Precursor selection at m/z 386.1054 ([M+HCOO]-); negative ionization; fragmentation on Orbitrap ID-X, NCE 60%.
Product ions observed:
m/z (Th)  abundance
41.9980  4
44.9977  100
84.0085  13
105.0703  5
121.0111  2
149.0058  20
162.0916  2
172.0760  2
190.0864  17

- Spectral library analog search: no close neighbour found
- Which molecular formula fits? C19H19NO3S
- Structure, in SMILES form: Cc1ccc(C(=O)NCC(O)c2cc(-c3ccco3)cs2)c(C)c1
